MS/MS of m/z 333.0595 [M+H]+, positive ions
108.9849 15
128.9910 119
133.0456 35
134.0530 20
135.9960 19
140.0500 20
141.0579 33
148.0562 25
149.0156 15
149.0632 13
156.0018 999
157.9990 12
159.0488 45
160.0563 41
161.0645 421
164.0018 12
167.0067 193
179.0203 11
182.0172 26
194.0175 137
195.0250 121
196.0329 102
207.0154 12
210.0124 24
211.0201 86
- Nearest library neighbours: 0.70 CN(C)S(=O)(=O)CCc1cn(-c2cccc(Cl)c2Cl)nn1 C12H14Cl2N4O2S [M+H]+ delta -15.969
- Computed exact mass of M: 332.0510
- Candidate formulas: C11H21ClO5S2 (+1.0 ppm), C16H11F2N2O2P (-1.2 ppm), C10H21O6PS2 (+1.5 ppm), C11H19Cl2FN2O2S (-1.8 ppm), C12H14ClFN4O2S (+3.7 ppm); 103 CHNOPSFCl formulas within 10 ppm
- So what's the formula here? C12H14ClFN4O2S
- Enter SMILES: CN(C)S(=O)(=O)CCc1cn(-c2cccc(Cl)c2F)nn1
- Which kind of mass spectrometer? Bruker timsTOF Pro 2
- Energy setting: 40 eV
- CCS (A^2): 171.9
